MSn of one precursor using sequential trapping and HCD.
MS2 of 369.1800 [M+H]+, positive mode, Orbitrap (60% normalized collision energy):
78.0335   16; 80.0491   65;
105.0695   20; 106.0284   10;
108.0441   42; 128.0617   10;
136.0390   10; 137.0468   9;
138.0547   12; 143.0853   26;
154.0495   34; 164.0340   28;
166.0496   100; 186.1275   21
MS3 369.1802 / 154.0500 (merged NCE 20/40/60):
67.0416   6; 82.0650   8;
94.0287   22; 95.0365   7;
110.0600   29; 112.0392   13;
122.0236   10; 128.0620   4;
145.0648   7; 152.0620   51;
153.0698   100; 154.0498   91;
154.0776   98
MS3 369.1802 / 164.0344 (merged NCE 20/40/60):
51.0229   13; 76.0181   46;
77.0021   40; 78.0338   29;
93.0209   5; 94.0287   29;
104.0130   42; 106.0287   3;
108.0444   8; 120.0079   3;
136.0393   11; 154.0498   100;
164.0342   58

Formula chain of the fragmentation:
C21H25N2O4+, minus C13H19NO gives C8H6NO3+
What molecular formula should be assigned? C21H24N2O4
Please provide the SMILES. COC(=O)c1cncc(C(=O)N2CCC(C(O)c3ccccc3C)CC2)c1
